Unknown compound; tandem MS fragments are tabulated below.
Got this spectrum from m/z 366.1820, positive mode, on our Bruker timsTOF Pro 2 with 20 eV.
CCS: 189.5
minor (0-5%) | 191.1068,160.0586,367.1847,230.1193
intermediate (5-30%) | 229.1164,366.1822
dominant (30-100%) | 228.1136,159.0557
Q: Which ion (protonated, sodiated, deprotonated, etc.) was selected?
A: [M+H]+
Q: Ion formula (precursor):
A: C21H24N3O3+
Q: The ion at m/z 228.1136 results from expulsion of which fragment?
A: C8H10O2
Q: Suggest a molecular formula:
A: C21H23N3O3
Q: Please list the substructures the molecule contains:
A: amide; methoxy; benzene ring; pyridine; pyrrolidine; imidazole
Q: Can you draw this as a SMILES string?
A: COc1ccc(C2CCCN2C(=O)c2cn3ccc(C)cc3n2)c(OC)c1
Q: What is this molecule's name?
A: 2-(2,4-dimethoxyphenyl)-1-{7-methylimidazo[1,2-a]pyridine-2-carbonyl}pyrrolidine
